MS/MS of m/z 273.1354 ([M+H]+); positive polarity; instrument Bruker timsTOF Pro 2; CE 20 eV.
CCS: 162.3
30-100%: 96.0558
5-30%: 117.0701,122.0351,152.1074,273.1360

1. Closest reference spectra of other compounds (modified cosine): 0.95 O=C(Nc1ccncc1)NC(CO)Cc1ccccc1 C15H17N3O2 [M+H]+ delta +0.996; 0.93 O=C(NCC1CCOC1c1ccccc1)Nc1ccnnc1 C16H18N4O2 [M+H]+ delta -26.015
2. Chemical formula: C14H16N4O2
3. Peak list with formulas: 152.1074 C9H14NO+, 122.0351 C5H4N3O+, 96.0558 C4H6N3+
4. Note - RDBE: 9
5. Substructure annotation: alcohol, urea, benzene ring
6. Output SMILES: O=C(Nc1cccnn1)NC(CO)Cc1ccccc1
